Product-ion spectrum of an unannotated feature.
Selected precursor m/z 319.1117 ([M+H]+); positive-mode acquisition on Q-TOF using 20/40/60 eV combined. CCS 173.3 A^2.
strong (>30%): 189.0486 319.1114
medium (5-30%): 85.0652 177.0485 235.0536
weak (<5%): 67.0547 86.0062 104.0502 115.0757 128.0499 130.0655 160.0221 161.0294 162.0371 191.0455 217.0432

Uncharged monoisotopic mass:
318.1038
Which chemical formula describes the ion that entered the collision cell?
C16H19N2O3S+
Looking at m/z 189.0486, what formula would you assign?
C10H9N2S+
Proposed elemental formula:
C16H18N2O3S
Sum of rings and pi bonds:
9
Which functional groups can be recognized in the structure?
amide, benzene ring
What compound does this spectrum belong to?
2-[(oxolan-2-yl)methoxy]-N-(3-phenyl-1,2-thiazol-5-yl)acetamide
Translate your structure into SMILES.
O=C(COCC1CCCO1)Nc1cc(-c2ccccc2)ns1
